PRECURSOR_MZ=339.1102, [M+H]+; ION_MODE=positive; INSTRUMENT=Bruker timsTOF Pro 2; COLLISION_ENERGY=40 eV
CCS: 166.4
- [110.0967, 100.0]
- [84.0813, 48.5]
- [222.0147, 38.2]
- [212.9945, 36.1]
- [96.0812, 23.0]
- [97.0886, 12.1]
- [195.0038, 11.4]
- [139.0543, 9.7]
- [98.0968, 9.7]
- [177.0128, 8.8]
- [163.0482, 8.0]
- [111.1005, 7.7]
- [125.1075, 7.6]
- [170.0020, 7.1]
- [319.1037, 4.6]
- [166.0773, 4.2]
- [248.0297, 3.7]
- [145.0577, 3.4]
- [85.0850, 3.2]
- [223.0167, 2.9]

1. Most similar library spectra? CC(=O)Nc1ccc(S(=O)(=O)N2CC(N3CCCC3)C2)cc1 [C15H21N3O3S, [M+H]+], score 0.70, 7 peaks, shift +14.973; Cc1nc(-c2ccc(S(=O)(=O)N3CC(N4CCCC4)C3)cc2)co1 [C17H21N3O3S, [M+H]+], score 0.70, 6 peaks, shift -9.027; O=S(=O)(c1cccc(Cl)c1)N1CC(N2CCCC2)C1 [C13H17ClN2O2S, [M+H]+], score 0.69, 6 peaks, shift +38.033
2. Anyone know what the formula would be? C12H17F3N4O2S
3. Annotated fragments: 222.0147 C6H6F2N3O2S+; 212.9945 C5H4F3N2O2S+; 195.0038 C5H5F2N2O2S+; 110.0967 C7H12N+; 98.0968 C6H12N+; 97.0886 C6H11N+; 96.0812 C6H10N+; 84.0813 C5H10N+
4. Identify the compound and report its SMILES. Cn1ncc(C(F)(F)F)c1S(=O)(=O)N1CC(N2CCCC2)C1
